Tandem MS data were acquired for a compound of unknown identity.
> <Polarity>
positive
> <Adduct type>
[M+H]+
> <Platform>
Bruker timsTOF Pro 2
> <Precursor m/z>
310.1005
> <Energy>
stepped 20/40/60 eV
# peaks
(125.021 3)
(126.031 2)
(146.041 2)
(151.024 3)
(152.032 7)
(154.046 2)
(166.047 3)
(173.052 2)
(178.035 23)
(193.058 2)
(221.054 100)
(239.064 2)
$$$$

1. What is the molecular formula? C14H13F2N3O3
2. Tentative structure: Cc1cc(C(=O)OC(C)C(N)=O)nn1-c1ccc(F)cc1F
3. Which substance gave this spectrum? 1-carbamoylethyl 1-(2,4-difluorophenyl)-5-methyl-1H-pyrazole-3-carboxylate
